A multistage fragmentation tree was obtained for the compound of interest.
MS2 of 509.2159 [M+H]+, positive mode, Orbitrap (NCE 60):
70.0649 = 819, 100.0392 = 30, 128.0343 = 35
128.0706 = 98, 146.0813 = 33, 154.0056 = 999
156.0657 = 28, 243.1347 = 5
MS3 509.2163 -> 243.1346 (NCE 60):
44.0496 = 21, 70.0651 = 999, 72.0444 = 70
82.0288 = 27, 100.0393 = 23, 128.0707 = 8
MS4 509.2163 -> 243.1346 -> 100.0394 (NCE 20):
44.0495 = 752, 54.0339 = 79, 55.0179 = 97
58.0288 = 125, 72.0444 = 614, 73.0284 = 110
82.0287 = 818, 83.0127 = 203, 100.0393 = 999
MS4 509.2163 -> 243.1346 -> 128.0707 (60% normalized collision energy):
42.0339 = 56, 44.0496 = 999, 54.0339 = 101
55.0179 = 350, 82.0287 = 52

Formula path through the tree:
C24H34ClN4O6+ -(C13H15ClN2O2)-> C11H19N2O4+ -(C7H13NO2)-> C4H6NO2+
C24H34ClN4O6+ -(C13H15ClN2O2)-> C11H19N2O4+ -(C5H9NO2)-> C6H10NO2+
Composition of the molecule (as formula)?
C24H33ClN4O6
Putative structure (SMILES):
CCOC1OC(=O)CC1NC(=O)C1CCCN1C(=O)C(NC(=O)c1ccc(N)c(Cl)c1)C(C)(C)C
Any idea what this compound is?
Belnacasan
